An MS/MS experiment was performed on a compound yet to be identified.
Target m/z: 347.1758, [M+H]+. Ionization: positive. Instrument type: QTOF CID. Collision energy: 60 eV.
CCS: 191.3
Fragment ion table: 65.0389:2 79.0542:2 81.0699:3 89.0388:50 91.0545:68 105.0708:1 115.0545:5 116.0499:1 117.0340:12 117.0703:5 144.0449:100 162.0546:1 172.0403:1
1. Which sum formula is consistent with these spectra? C22H22N2O2
2. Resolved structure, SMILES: C1CCC(c2ccccc2)CC1NC(=O)c1cc2ccccc2c(=O)[nH]1
